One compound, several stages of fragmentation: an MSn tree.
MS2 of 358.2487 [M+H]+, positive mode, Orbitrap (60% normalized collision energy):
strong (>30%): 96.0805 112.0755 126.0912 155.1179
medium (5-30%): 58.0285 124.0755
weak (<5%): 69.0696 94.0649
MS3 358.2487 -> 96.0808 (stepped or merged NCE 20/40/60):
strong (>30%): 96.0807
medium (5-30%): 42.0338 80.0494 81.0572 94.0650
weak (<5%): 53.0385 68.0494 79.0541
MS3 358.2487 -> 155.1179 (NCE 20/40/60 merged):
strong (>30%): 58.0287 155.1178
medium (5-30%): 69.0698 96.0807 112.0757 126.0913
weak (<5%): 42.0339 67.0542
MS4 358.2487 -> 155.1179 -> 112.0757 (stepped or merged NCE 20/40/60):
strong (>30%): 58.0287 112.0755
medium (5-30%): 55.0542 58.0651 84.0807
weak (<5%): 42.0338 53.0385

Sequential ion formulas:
C21H32N3O2+ -(C15H22N2O2)-> C6H10N+
C21H32N3O2+ -(C13H17NO)-> C8H15N2O+ -(C2H5N)-> C6H10NO+
formula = C21H31N3O2
smiles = CNC(=O)C1CCN(CC(=O)N2CCC(Cc3ccccc3)CC2)CC1
